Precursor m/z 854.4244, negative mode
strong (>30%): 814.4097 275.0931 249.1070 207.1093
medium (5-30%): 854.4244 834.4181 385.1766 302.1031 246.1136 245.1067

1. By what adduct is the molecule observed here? [M-H]-
2. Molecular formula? C46H52BF2N11O3
3. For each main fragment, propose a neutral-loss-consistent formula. 834.4181 C46H50BFN11O3-; 814.4097 C46H49BN11O3-; 245.1067 C13H12BF2N2-
4. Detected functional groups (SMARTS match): amide; tertiary amine; benzene ring; piperidine; piperazine; pyrazole; pyrimidine
5. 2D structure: Cc1cc(C)n2c1C=C1C=CC(CCC(=O)NCCN3CCN(CC=CC(=O)N4CCCC(n5nc(-c6ccc(Oc7ccccc7)cc6)c6c(N)ncnc65)C4)CC3)=[N+]1[B-]2(F)F
6. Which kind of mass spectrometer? Orbitrap ID-X
7. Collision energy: merged NCE 20/30/60
